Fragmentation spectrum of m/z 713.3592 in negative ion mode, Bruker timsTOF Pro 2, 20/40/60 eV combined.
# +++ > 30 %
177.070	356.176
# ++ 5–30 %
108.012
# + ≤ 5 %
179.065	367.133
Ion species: [2M-H]-. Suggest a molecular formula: C15H27N5O3S. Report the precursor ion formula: C30H53N10O6S2-. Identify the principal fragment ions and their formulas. 356.176 C15H26N5O3S-; 177.070 C6H13N2O2S-; 108.012 C2H6NO2S-. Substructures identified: sulfonamide, urea, pyrrolidine, pyrazole. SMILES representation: CCCCn1ncc(NC(=O)N2CCC(S(=O)(=O)NCC)C2)c1C.
